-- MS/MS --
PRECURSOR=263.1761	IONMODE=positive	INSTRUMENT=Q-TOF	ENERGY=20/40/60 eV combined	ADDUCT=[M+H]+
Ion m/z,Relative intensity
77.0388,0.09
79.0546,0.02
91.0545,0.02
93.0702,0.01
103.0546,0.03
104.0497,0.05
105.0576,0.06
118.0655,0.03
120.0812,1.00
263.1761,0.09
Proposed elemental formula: C15H22N2O2. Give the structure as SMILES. CN(CC(=O)NC1CCC(O)CC1)c1ccccc1. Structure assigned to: N-(4-hydroxycyclohexyl)-2-[methyl(phenyl)amino]acetamide.
